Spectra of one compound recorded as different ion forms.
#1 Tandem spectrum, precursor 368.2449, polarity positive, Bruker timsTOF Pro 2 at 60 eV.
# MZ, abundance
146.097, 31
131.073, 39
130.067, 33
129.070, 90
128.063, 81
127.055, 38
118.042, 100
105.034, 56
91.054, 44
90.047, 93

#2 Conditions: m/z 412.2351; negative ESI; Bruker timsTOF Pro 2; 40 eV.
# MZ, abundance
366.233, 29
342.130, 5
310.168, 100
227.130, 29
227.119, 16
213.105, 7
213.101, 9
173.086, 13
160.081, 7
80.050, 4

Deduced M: 367.2376 from 368.2449 as [M+H]+; 367.2369 from 412.2351 as [M+HCOO]-.
FORMULA	C21H29N5O
FRAGMENTS	from the [M+HCOO]- precursor, 366.233 C21H28N5O-, 310.168 C17H20N5O-, 227.130 C13H15N4-, 227.119 C14H15N2O-, 213.105 C13H13N2O-
NAME	4-({[(1-tert-butyl-1H-1,2,3-triazol-4-yl)methyl](cyclopropyl)amino}methyl)-N-cyclopropylbenzamide
SMILES	CC(C)(C)n1cc(CN(Cc2ccc(C(=O)NC3CC3)cc2)C2CC2)nn1
